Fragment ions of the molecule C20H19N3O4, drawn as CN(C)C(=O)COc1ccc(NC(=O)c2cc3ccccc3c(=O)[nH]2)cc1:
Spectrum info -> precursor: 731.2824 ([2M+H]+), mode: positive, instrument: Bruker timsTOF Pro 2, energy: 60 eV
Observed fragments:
(108.045, 2)
(144.045, 36)
(172.040, 100)
(293.093, 6)
(348.134, 18)
